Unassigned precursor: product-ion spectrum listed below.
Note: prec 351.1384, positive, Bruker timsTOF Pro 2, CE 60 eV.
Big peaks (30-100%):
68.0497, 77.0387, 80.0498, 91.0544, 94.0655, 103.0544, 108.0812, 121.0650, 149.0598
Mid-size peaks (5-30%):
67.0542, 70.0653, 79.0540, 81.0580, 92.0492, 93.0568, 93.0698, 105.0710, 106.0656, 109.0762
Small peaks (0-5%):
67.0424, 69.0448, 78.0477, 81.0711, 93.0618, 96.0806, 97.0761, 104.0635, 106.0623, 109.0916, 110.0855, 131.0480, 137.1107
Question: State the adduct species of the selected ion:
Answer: [M+H]+
Question: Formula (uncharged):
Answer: C17H22N2O4S
Question: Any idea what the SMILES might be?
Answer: Cc1cc(C(=O)O)cc(S(=O)(=O)N2CCC(N3CC=CC3)C2)c1C
